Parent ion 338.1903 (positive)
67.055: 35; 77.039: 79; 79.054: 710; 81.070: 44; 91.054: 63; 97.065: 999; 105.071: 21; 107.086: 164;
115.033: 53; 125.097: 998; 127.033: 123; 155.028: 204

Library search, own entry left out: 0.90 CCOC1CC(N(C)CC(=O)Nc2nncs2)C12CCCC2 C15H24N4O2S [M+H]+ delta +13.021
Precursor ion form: [M+H]+
State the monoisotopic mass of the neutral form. 337.1824
Molecular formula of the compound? C17H27N3O2S
For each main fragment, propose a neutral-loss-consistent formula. 125.097 C8H13O+, 97.065 C6H9O+, 79.054 C6H7+
Assigned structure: s1ccnc1N(C)C(=O)CN(C)C1CC(OCC)C12CCCC2
Instrument: Bruker timsTOF Pro 2
Which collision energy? 40 eV
Collision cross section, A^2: 180.3
